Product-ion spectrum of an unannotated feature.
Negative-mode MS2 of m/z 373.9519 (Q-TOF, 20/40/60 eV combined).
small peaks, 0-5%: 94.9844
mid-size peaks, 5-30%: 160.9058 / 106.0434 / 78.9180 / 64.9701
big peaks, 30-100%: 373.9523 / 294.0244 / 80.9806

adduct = [M-H]-
neutral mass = 374.9598
precursor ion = C13H13BrNO3S2-
fragments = 294.0244 C13H12NO3S2-, 160.9058 C4H2BrS-, 80.9806 C4HS-, 78.9180 Br-, 64.9701 HO2S-
formula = C13H14BrNO3S2
smiles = COc1ccccc1CCNS(=O)(=O)c1ccc(Br)s1
name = 5-bromo-N-[2-(2-methoxyphenyl)ethyl]thiophene-2-sulfonamide
